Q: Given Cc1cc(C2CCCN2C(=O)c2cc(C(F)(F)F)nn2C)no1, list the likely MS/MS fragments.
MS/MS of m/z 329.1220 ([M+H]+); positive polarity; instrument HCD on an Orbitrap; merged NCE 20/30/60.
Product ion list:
tall: 177.0269 [C6H4F3N2O+],246.0847 [C10H11F3N3O+]
medium: 179.0813 [C9H11N2O2+],195.0373,329.1209 [C14H16F3N4O2+]
short: 70.0648 [C4H8N+],136.0754 [C8H10NO+]
